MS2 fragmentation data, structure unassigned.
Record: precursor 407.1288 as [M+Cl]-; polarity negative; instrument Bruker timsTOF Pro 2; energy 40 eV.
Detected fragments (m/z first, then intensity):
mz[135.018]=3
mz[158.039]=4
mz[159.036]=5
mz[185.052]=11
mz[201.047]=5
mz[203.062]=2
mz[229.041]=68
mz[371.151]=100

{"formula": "C19H21FN4O3", "smiles": "c1ccc(Oc2ccc(NC(=O)N3CCN4CCOCC4C3)cn2)cc1F"}
